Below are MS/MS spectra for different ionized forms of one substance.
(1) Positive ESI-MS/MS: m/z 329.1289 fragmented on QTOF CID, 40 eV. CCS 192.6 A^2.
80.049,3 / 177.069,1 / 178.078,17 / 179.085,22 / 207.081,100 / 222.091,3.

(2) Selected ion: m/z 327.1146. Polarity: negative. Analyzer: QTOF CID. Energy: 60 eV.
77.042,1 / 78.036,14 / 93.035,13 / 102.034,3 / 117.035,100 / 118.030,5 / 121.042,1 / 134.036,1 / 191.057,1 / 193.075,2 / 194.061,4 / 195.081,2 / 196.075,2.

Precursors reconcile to 328.1216 from 329.1289 as [M+H]+, 328.1219 from 327.1146 as [M-H]-.
Question: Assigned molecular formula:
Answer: C21H16N2O2
Question: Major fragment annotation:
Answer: from the [M-H]- precursor, 194.061 C13H8NO-, 118.030 C7H4NO-, 117.035 C8H5O-, 102.034 C7H4N-, 78.036 C5H4N-
Question: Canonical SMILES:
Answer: O=C(NC(c1ccccc1)c1cc2ccccc2o1)c1ccncc1
Question: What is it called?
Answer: N-[(1-benzofuran-2-yl)(phenyl)methyl]pyridine-4-carboxamide
